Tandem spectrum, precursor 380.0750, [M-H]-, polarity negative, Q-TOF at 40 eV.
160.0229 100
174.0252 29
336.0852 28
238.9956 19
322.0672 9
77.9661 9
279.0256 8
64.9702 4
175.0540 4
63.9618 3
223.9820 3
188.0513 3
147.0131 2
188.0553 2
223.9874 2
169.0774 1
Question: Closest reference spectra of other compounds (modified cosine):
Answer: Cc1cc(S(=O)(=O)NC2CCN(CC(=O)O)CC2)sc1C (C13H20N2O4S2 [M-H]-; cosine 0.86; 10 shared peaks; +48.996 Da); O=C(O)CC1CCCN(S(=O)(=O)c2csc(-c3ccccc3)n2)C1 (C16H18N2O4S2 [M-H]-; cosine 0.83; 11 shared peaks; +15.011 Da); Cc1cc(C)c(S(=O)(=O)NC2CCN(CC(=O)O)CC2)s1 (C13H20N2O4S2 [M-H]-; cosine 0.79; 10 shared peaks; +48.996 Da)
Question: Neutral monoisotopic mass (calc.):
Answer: 381.0817
Question: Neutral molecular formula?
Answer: C16H19N3O4S2
Question: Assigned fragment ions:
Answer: 336.0852 C15H18N3O2S2-; 322.0672 C14H16N3O2S2-; 279.0256 C12H11N2O2S2-; 238.9956 C9H7N2O2S2-; 175.0540 C6H11N2O2S-; 160.0229 C9H6NS-; 77.9661 NO2S-; 64.9702 HO2S-
Question: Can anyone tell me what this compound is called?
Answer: 2-[4-(2-phenyl-1,3-thiazole-4-sulfonamido)piperidin-1-yl]acetic acid
Question: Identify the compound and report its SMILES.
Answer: O=C(O)CN1CCC(NS(=O)(=O)c2csc(-c3ccccc3)n2)CC1
